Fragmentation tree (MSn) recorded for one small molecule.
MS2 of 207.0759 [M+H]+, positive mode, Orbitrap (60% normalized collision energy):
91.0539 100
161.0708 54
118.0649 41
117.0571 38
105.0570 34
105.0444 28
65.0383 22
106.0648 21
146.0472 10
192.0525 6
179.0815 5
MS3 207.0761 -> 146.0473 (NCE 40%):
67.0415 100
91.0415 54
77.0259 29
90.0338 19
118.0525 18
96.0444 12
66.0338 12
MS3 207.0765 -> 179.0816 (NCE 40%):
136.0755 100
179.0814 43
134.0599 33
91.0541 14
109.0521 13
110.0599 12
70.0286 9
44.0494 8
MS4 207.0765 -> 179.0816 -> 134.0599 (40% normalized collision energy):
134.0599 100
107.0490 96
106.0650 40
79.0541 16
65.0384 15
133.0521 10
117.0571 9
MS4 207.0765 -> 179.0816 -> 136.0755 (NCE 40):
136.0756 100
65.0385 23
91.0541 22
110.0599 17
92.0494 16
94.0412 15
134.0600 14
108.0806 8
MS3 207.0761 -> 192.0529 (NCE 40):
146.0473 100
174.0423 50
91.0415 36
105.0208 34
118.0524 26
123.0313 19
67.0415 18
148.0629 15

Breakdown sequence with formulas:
C10H11N2O3+ -(C2H5O2)-> C8H6N2O+
C10H11N2O3+ -(CO)-> C9H11N2O2+ -(CH3NO)-> C8H8NO+
C10H11N2O3+ -(CO)-> C9H11N2O2+ -(CHNO)-> C8H10NO+
C10H11N2O3+ -(CH3)-> C9H8N2O3+
Which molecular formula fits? C10H10N2O3. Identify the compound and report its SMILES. O=C(O)c1cccc(N2CCNC2=O)c1.
